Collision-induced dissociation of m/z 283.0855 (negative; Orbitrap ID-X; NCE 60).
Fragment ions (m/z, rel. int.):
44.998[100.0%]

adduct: [M+HCOO]-
formula: C9H18O5S
class: Organic oxygen compounds > Organooxygen compounds > Carbohydrates and carbohydrate conjugates
smiles: CC(C)SC1OC(CO)C(O)C(O)C1O
name: IPTG
